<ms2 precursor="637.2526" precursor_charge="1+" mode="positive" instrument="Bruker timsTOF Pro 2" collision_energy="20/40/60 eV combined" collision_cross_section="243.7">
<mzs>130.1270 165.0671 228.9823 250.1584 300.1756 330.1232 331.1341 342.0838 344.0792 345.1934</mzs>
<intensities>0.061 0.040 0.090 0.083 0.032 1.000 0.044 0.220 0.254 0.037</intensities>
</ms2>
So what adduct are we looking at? [2M+Na]+
What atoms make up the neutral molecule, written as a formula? C15H18FN3O3
